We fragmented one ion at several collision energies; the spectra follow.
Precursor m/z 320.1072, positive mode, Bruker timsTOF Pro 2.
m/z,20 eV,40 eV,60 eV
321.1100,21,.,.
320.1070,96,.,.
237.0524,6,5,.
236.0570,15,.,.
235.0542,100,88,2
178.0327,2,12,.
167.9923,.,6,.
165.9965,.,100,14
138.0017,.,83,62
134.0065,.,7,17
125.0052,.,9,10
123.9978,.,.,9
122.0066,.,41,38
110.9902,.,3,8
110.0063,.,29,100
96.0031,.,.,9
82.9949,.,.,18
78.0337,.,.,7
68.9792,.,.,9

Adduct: [M+H-CH3OH]+
Formula: C16H21N3O4S
Smiles: COCc1ccsc1C(=O)N1CCOCC1c1nnc(C(C)C)o1
